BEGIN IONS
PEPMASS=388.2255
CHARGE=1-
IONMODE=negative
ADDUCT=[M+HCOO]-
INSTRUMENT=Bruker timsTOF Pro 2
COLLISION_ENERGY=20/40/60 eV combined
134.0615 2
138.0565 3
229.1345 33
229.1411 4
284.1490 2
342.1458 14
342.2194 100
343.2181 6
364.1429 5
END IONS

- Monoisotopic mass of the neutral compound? 343.2260
- Deduce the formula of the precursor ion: C21H30N3O4-
- Main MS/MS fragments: 342.2194 C20H28N3O2-; 229.1345 C14H17N2O-
- The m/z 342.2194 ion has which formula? C20H28N3O2-
- Losses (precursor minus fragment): CH2O2 (formic acid from the adduct) to 342.2194
- So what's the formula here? C20H29N3O2
- What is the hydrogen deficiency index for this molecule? 8
- Which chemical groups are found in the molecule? amide; secondary amine; benzene ring; piperidine; pyrrolidine
- What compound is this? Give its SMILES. CC(C)(C)CNC(=O)c1ccc(C(=O)N2CCCC3CNCC32)cc1
- Name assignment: 4-[(4aS,7aS)-octahydro-1H-pyrrolo[3,4-b]pyridine-1-carbonyl]-N-(2,2-dimethylpropyl)benzamide
